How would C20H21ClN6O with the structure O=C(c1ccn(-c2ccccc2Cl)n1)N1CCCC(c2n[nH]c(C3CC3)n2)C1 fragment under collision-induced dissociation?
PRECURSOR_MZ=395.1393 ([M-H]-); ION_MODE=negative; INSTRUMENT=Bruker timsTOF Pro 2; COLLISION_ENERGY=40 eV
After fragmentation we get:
121.064 106
141.046 175 C9H5N2-
150.011 718
177.022 449 C9H6ClN2-
285.147 80 C14H17N6O-
395.143 999 C20H20ClN6O-
